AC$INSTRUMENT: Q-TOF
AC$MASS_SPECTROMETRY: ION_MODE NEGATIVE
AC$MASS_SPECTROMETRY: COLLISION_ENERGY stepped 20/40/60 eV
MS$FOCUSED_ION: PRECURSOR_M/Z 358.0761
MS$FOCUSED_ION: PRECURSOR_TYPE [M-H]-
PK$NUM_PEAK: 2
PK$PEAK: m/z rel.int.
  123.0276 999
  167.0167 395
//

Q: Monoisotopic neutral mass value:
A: 359.0827
Q: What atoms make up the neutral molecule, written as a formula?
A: C18H17NO5S
Q: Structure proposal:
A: N(C(=O)C(C)OC(=O)c1cc2c(s1)CCC2)c1ccc2c(c1)OCO2
